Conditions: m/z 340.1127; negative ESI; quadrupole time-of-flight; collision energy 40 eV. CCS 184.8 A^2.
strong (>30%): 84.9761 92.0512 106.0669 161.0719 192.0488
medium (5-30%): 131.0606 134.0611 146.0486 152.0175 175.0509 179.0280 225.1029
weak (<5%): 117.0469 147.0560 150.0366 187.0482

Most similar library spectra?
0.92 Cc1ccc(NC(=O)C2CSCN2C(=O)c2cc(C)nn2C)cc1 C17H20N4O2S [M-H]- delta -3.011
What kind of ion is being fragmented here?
[M-H]-
Possible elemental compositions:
C18H19N3O2S (+0.5 ppm), C15H17F6NO (-4.3 ppm), C20H20ClNO2 (+5.0 ppm); 61 CHNOPSFCl formulas within 10 ppm
Proposed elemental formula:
C18H19N3O2S
Give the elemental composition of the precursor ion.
C18H18N3O2S-
Assigned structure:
Cc1cccc(NC(=O)C2CSCN2C(=O)c2ccc(C)nc2)c1
Name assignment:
N-(3-methylphenyl)-3-(6-methylpyridine-3-carbonyl)-1,3-thiazolidine-4-carboxamide
